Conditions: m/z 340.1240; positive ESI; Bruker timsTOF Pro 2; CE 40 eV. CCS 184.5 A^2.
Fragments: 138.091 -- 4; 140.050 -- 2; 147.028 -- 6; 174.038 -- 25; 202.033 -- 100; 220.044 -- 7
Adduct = [M+H]+
Precursor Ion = C17H18N5OS+
Fragments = 202.033 C11H8NOS+, 174.038 C10H8NS+
Formula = C17H17N5OS
Rdbe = 12
Groups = amide, benzene ring, thiazole
Smiles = Cc1ccccc1-c1nc(C(=O)N2CCn3c(C)nnc3C2)cs1
Name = 4-{3-methyl-5H,6H,7H,8H-[1,2,4]triazolo[4,3-a]pyrazine-7-carbonyl}-2-(2-methylphenyl)-1,3-thiazole
